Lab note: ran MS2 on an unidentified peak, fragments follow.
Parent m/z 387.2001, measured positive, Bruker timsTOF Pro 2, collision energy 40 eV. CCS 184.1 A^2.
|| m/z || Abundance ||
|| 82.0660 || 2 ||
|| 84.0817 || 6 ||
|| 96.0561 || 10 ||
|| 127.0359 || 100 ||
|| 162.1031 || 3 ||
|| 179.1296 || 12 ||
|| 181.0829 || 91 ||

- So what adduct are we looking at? [M+H]+
- Formula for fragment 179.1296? C9H15N4+
- Molecular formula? C21H24F2N4O
- Which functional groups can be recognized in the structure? amide, aniline nitrogen, benzene ring, piperidine, aryl fluoride
- Structure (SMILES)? O=C(N1CCC(Nc2cccnn2)CC1)C1(c2ccc(F)cc2F)CCCC1
